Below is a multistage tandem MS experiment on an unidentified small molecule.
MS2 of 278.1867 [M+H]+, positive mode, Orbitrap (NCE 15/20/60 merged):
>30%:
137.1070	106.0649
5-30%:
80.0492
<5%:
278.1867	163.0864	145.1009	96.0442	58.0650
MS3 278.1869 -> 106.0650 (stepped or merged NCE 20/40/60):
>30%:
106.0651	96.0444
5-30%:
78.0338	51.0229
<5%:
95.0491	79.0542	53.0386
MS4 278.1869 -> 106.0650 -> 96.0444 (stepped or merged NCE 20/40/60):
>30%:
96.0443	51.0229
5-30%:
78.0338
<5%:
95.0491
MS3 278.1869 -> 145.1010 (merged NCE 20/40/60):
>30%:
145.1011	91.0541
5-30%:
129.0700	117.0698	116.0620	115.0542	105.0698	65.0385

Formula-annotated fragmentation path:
C15H24N3O2+ -(C8H16N2O2)-> C7H8N+
FORMULA: C15H23N3O2
SMILES: CC(c1ccccn1)N(C)C(=O)NCC1CCOCC1
